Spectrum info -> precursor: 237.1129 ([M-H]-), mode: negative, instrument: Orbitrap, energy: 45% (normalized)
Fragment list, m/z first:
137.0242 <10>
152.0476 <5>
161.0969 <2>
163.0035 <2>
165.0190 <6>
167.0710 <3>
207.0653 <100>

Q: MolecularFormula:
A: C13H18O4
Q: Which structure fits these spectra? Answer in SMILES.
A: CCCC(=O)c1c(OC)cc(O)c(CC)c1O
Q: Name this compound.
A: Deoxyphomalone
